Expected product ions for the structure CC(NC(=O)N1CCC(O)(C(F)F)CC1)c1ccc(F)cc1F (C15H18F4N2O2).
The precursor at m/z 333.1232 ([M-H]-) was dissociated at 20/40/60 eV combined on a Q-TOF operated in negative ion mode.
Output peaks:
Tall [>30%] | 92.0521,110.0613 [C6H8NO-],150.0736 [C6H10F2NO-],182.0415,273.1055,333.1201 [C15H17F4N2O2-]
Medium [5-30%] | 113.0232,125.0950,135.0544,150.0694,211.0687 [C10H9F2N2O-],313.1148 [C15H16F3N2O2-]
Short [<5%] | 80.0504 [C5H6N-],162.0407
Ion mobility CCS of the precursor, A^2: 172.2
